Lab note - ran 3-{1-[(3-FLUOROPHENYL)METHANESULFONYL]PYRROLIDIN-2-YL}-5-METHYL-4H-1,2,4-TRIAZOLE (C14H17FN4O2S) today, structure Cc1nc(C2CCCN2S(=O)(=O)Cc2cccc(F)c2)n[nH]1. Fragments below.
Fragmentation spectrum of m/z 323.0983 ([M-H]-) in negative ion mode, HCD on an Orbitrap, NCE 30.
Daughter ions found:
Major (> 30 %): 122.0714, 151.0977
Moderate (5–30 %): 109.0450, 188.0173
Minor (≤ 5 %): 78.9726, 134.0713, 173.0065, 259.1346
